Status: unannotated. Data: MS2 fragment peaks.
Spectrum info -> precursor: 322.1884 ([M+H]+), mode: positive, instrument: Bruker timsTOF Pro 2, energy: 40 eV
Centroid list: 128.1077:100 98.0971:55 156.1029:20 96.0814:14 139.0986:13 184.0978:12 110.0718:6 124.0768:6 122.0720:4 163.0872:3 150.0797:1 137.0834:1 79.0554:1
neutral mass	321.1801
precursor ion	C15H24N5O3+
fragments	184.0978 C9H14NO3+; 156.1029 C8H14NO2+; 139.0986 C6H11N4+; 128.1077 C7H14NO+; 124.0768 C7H10NO+; 110.0718 C5H8N3+; 98.0971 C6H12N+; 96.0814 C6H10N+
formula	C15H23N5O3
rdbe	7
groups	amide; lactam; methoxy
smiles	C(C(=O)NCc1nncn1C1CC1)N1CCCCC(OC)C1=O
